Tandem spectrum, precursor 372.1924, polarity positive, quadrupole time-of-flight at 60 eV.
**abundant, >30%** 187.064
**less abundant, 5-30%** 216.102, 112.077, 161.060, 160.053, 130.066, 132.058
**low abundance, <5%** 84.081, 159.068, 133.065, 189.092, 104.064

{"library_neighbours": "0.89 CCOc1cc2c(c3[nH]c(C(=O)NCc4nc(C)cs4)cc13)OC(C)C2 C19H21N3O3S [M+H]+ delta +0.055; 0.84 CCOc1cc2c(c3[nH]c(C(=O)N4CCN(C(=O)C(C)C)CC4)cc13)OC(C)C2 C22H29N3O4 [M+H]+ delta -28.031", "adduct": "[M+H]+", "candidate_formulas": "C20H25N3O4 (+1.7 ppm), C21H21N7 (-1.9 ppm), C17H29ClF3NO2 (+3.3 ppm), C20H26ClN5 (-6.9 ppm), C17H27ClFN5O (-9.9 ppm); 61 CHNOPSFCl formulas within 10 ppm", "formula": "C20H25N3O4", "fragments": "216.102 C13H14NO2+, 187.064 C11H9NO2+, 130.066 C9H8N+, 112.077 C6H10NO+, 84.081 C5H10N+", "smiles": "CCOc1cc2c(c3[nH]c(C(=O)N4CCC(C(N)=O)CC4)cc13)OC(C)C2"}
